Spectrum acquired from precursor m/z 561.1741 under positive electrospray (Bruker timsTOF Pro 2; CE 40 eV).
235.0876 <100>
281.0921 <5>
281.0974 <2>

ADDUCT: [2M+H]+
FORMULA: C16H12N2O3
PRECURSOR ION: C32H25N4O6+
SMILES: N#Cc1cccc(C(=O)Nc2cccc(CC(=O)O)c2)c1
